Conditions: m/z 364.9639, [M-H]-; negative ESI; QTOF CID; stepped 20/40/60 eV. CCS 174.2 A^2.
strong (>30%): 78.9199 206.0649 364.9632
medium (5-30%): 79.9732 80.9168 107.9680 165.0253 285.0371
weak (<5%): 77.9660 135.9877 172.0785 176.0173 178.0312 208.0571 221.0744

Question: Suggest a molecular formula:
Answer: C11H15BrN2O3S2
Question: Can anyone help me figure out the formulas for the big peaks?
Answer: 285.0371 C11H13N2O3S2-; 206.0649 C11H12NOS-; 78.9199 Br-
Question: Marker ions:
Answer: 78.9199 = bromide
Question: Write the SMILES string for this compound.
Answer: C(C(=C)C)N(CC)C(=O)c1cc(S(N)(=O)=O)c(Br)s1
